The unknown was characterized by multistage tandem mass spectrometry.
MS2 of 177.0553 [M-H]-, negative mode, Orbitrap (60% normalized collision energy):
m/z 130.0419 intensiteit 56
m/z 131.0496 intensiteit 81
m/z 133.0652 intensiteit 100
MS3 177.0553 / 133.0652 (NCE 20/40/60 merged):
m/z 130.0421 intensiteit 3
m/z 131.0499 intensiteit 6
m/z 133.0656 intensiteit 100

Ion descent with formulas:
C10H9O3-, minus CO2 gives C9H9O-
Molecular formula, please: C10H10O3
Molecular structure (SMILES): Cc1cccc2c1CC(C(=O)O)O2
